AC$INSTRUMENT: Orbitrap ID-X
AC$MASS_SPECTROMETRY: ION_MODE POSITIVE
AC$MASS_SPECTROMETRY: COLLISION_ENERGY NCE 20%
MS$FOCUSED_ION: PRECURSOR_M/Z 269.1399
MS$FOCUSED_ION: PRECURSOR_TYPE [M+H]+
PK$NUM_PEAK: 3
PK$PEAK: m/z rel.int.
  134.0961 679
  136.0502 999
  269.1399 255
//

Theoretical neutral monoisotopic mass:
268.1324
What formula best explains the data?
C15H16N4O
Which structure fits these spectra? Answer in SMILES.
Cc1ccc2c(c1)CCN2C(=O)Nc1cnc(C)nc1
